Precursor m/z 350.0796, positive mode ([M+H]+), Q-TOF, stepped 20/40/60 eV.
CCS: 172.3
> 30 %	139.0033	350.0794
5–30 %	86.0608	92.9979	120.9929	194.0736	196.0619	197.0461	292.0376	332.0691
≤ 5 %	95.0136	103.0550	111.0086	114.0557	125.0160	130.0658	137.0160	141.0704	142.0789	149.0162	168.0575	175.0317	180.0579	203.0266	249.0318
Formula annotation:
C17H16ClNO5
Q: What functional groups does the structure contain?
carboxylic acid, amide, benzene ring, morpholine, furan, aryl chloride
Structure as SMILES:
CC1COC(c2cccc(Cl)c2)CN1C(=O)c1cc(C(=O)O)co1
